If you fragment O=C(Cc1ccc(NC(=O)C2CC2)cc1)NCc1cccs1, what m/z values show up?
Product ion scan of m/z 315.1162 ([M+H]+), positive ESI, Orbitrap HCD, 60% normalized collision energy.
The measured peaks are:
# abundant [>30%]
97.0108 [C5H5S+]
# less abundant [5-30%]
132.0448 [C8H6NO+] 106.0654 [C7H8N+] 69.0335 [C4H5O+]
# low abundance [<5%]
202.0873 [C12H12NO2+] 174.0923 [C11H12NO+] 146.0969 [C10H12N+] 134.0605 [C8H8NO+] 53.0387 [C4H5+]
